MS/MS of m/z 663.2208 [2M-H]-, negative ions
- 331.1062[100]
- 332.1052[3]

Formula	C16H12N8O
Fragments	331.1062 C16H11N8O-
Instrument	Bruker timsTOF Pro 2
Collision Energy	20 eV
Ccs	253.2
